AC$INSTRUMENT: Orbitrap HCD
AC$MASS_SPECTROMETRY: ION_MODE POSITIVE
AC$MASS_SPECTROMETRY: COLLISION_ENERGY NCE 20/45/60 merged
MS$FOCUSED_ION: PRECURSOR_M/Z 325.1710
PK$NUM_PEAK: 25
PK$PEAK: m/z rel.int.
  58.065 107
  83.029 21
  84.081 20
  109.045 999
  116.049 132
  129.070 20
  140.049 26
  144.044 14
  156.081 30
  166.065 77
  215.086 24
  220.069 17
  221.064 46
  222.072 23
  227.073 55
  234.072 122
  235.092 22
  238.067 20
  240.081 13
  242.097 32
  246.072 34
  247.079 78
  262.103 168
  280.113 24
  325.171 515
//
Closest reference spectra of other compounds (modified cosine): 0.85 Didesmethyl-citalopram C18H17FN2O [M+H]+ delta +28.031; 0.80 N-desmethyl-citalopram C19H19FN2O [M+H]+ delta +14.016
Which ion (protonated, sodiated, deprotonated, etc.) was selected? [M+H]+
Formulas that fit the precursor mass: C20H21FN2O (-0.2 ppm), C14H29ClN2O2S (-0.3 ppm), C10H19F3N8O (+1.0 ppm), C16H30Cl2O2 (+4.4 ppm), C13H18F2N8 (+4.5 ppm); 16 CHNOPSFCl formulas within 5 ppm
Write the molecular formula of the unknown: C20H21FN2O
Calculated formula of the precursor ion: C20H22FN2O+
Class-specific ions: 109.045 = fluorobenzyl, 58.065 = dimethyliminium
Which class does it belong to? Phenylbutylamines
Which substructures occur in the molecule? tertiary amine; nitrile; benzene ring; aryl fluoride
SMILES: CN(C)CCCC1(c2ccc(F)cc2)OCc2cc(C#N)ccc21
Name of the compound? Escitalopram
